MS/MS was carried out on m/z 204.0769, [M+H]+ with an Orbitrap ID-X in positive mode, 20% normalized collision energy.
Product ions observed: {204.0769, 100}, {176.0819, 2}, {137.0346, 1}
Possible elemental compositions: C10H9N3O2 (+0.7 ppm), C5H12F3N3S (-3.8 ppm), C7H10FN3O3 (-4.9 ppm), C5H10ClN7 (+4.9 ppm); 5 CHNOPSFCl formulas within 5 ppm
Chemical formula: C10H9N3O2
Identify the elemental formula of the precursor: C10H10N3O2+
Propose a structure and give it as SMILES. O=C(O)c1ccc2nnc(C3CC3)n2c1
